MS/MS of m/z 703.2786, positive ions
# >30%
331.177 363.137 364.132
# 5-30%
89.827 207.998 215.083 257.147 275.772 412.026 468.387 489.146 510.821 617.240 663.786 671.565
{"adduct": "[2M+Na]+", "neutral_mass": "340.1457", "formula": "C16H24N2O4S", "smiles": "c1(S(=O)(=O)NC(C)CO)ccc(C(=O)N2CCC(C)(C)C2)cc1", "name": "4-(3,3-dimethylpyrrolidine-1-carbonyl)-N-(1-hydroxypropan-2-yl)benzene-1-sulfonamide", "instrument": "Bruker timsTOF Pro 2", "collision_energy": "stepped 20/40/60 eV", "ccs": "209.4"}
